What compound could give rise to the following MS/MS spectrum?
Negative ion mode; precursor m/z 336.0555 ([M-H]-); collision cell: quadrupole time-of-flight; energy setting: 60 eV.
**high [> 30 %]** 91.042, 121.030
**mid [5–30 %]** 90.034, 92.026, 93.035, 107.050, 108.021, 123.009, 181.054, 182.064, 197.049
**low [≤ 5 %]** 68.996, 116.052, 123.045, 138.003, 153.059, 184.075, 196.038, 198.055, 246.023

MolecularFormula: C15H15NO6S. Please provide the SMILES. COc1cccc(OC)c1S(=O)(=O)Nc1cccc(C(=O)O)c1. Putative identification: 3-(2,6-dimethoxybenzenesulfonamido)benzoic acid.
